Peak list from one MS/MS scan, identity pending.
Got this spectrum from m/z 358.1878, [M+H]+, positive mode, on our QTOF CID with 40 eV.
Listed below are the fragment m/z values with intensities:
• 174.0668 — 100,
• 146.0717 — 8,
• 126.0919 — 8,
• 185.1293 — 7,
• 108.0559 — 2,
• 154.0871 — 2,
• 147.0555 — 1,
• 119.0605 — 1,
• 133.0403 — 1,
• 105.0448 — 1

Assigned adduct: [M+H]+. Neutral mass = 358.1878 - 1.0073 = 357.1805 Da.
Even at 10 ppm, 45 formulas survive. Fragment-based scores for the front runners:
C18H23N5O3 +1.2 ppm, 100%
C15H24FN5O4 -2.0 ppm, 100%
C12H24N9O2P +4.1 ppm, 100%
C16H22F3N5O +8.1 ppm, 99%
Parsimony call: C18H23N5O3 (+1.2 ppm, RDBE 10) beats C15H24FN5O4, which covers the fragments equally but needs more heteroatom kinds.
Which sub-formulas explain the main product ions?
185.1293 C9H17N2O2+, loss of C9H7N3O
174.0668 C9H8N3O+, loss of C9H16N2O2
146.0717 C8H8N3+, loss of C10H16N2O3
126.0919 C7H12NO+, loss of C11H12N4O2
Which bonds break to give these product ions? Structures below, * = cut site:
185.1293 *N1CC2COCCC2(C(=O)NC)C1
174.0668 *C(=O)c1cnc2cc(C)nn2c1C
146.0717 *c1cnc2cc(C)nn2c1C
126.0919 *N1CC2COCCC2(*)C1
Match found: C18H23N5O3 / C1CC2(C(=O)NC)CN(C(=O)c3cnc4cc(C)nn4c3C)CC2CO1
